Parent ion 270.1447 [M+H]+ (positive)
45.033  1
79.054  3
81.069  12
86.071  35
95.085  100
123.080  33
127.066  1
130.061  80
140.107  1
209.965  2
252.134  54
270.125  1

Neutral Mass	269.1376
Formula	C12H19N3O4
Smiles	O=C(CC1(O)CCCCC1)NCCc1nc(=O)o[nH]1
Instrument	Orbitrap ID-X
Collision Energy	NCE 20%
